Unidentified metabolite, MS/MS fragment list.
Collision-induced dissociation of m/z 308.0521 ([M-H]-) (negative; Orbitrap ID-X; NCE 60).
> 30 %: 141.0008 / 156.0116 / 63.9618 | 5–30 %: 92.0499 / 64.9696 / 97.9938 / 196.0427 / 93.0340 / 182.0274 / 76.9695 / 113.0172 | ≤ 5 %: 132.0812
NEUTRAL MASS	309.0606
PRECURSOR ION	C13H14N3O2S2-
FRAGMENTS	196.0427 C9H10NO2S-; 182.0274 C8H8NO2S-; 156.0116 C6H6NO2S-; 141.0008 C6H5O2S-; 97.9938 C3H2N2S-; 76.9695 CHO2S-; 64.9696 HO2S-; 63.9618 O2S-
FORMULA	C13H15N3O2S2
RDBE	8
GROUPS	aniline nitrogen; sulfonamide; benzene ring; pyrrolidine; thiazole
SMILES	O=S(=O)(NC1CCN(c2nccs2)C1)c1ccccc1
